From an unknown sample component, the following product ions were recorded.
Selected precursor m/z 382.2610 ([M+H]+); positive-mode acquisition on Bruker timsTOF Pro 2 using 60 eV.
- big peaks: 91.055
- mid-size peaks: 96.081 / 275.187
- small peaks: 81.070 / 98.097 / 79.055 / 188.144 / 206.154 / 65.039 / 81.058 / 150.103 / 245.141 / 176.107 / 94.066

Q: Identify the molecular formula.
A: C22H31N5O
Q: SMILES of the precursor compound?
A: n1(CC2CCN(C(=O)C3(C)CCN(Cc4ccccc4)CC3)CC2)cncn1
